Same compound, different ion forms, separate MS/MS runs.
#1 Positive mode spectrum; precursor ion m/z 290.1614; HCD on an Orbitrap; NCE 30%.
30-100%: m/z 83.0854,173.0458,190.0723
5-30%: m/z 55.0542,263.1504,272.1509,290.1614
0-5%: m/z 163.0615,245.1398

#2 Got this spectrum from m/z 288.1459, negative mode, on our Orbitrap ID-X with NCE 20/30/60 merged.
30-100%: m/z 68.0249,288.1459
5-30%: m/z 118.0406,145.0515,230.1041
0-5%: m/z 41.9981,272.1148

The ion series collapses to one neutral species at 289.1541 from 290.1614 as [M+H]+; 289.1532 from 288.1459 as [M-H]-.
formula	C14H19N5O2
fragments	from the [M-H]- precursor, 272.1148 C13H14N5O2-; 230.1041 C11H12N5O-; 145.0515 C7H5N4-; 68.0249 C2H2N3-; 41.9981 CNO-
smiles	CC(C)(O)C(C)(C)NC(=O)c1ccc(-n2cncn2)nc1
name	N-(3-hydroxy-2,3-dimethylbutan-2-yl)-6-(1H-1,2,4-triazol-1-yl)pyridine-3-carboxamide
